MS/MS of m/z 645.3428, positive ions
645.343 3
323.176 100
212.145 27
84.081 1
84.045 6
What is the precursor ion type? [2M+H]+
Assigned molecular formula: C20H22N2O2
What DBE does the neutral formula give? 11
In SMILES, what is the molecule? C1(c2cccc3ccccc23)CCN(C(=O)C2CCC(=O)N2)CC1
Instrument: Bruker timsTOF Pro 2
Energy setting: 20/40/60 eV combined
CCS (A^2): 250.6
